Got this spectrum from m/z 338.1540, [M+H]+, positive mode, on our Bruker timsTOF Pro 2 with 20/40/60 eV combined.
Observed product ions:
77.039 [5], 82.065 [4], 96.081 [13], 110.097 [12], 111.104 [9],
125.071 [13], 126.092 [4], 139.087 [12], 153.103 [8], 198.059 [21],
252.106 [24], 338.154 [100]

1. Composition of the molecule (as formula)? C16H23N3O3S
2. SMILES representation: O=C1NCCN1C1CCN(CCS(=O)(=O)c2ccccc2)CC1
3. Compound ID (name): 1-{1-[2-(benzenesulfonyl)ethyl]piperidin-4-yl}imidazolidin-2-one
